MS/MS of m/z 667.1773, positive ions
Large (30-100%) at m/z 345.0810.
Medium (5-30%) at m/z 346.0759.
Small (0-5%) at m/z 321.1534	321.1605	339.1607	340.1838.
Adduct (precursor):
[2M+Na]+
Formula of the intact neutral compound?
C16H13F3N2O2
Instrument:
Bruker timsTOF Pro 2
Collision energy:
20 eV
